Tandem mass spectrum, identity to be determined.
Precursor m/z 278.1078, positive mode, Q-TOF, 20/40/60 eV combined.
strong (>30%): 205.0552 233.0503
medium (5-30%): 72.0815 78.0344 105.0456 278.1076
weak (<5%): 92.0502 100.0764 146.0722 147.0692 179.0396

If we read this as [M+H]+, the neutral should be 278.1078 - 1.0073 = 277.1005 Da.
10 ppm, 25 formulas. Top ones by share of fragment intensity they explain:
C9H16FN5O2S -1.3 ppm, 100%
C12H15N5OS +2.9 ppm, 100%
C10H20N3O2PS -3.1 ppm, 100%
C11H17ClFN3O2 +4.3 ppm, 100%
C14H13F2N3O -7.7 ppm, 100%
The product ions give C12H15N5OS and C14H13F2N3O the same support; formula: C12H15N5OS (+2.9 ppm, RDBE 8).
My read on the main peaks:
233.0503 C10H9N4OS+, loss of dimethylamine or ethylamine (C2H7N)
205.0552 C9H9N4S+, loss of C3H7NO
179.0396 C7H7N4S+, loss of C5H9NO
100.0764 C5H10NO+, loss of C7H6N4S
78.0344 C5H4N+, loss of C7H12N4OS
72.0815 C4H10N+, loss of C8H6N4OS
Fragment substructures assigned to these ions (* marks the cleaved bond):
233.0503 *C(=O)C(C)Sc1n[nH]c(-c2ccccn2)n1
205.0552 *C(C)Sc1n[nH]c(-c2ccccn2)n1
179.0396 *Sc1n[nH]c(-c2ccccn2)n1
100.0764 *C(C)C(=O)N(C)C
Here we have N,N-dimethyl-2-{[5-(pyridin-2-yl)-1H-1,2,4-triazol-3-yl]sulfanyl}propanamide, C12H15N5OS, whose SMILES is CC(Sc1n[nH]c(-c2ccccn2)n1)C(=O)N(C)C.
